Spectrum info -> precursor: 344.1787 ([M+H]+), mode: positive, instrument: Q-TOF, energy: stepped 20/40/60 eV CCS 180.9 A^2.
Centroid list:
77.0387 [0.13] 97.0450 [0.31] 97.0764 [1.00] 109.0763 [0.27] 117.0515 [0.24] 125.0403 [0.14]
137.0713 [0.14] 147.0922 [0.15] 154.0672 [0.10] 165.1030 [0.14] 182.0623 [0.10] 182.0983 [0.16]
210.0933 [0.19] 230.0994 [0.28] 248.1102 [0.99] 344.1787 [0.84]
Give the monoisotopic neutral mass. 343.1707. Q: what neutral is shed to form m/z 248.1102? C5H8N2. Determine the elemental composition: C16H23F2N3O3. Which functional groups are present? amide, alcohol, pyrazole. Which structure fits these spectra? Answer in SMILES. OC1(C(F)(F)C(=O)NC2CCOC2c2cnn(C)c2C)CCCC1.
